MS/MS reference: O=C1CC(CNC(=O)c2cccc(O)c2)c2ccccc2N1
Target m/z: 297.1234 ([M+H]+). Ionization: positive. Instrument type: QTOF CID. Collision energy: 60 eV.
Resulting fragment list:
93.034	100	C6H5O+
121.028	34	C7H5O2+
65.039	24	C5H5+
115.055	8	C9H7+
118.065	7	C8H8N+
132.082	6	C9H10N+
117.057	5	C8H7N+
91.055	5	C7H7+
CCS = 168.7
